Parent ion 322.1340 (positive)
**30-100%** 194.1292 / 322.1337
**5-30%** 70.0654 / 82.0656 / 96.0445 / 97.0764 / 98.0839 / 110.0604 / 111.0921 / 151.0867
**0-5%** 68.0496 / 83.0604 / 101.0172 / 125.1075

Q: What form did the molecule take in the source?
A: [M+H]+
Q: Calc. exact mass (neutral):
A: 321.1259
Q: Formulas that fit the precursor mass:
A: C14H19N5O2S (+2.4 ppm), C11H17F2N5O4 (+5.8 ppm), C13H23NO6S (+6.6 ppm), C7H22ClFN7O2P (+6.9 ppm), C11H21Cl2N7 (+9.9 ppm); 46 CHNOPSFCl formulas within 10 ppm
Q: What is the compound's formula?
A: C14H19N5O2S
Q: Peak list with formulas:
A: 194.1292 C10H16N3O+, 151.0867 C8H11N2O+, 111.0921 C6H11N2+, 98.0839 C5H10N2+, 96.0445 C5H6NO+
Q: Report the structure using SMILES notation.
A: Cc1cc(CN2CCN(CC(=O)Nc3nccs3)CC2)on1
Q: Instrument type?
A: Bruker timsTOF Pro 2
Q: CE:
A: 20/40/60 eV combined
Q: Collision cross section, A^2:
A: 178.2
